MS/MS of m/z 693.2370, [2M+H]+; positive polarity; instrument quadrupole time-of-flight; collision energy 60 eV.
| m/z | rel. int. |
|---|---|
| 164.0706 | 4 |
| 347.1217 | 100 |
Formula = C15H17F3N2O4
Fragments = 347.1217 C15H18F3N2O4+; 164.0706 C9H10NO2+
Smiles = CC(C)c1cc(C(=O)N2CC(C(=O)O)C(C(F)(F)F)C2)cc(O)n1
